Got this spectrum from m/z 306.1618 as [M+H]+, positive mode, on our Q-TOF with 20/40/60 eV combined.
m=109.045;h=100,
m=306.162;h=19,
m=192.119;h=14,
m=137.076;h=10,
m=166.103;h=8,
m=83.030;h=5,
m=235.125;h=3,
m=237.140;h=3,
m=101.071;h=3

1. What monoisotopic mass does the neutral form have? 305.1540
2. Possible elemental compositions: C18H24ClNO (-0.4 ppm), C7H22F2N7O2P (+1.5 ppm), C16H20FN3O2 (+1.9 ppm), C14H19F4N3 (+9.9 ppm); 20 CHNOPSFCl formulas within 10 ppm
3. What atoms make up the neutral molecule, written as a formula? C16H20FN3O2
4. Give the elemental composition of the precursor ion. C16H21FN3O2+
5. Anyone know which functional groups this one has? tertiary amine, benzene ring, aryl fluoride
6. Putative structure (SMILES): Cc1noc(COC2CN(C(C)Cc3ccccc3F)C2)n1
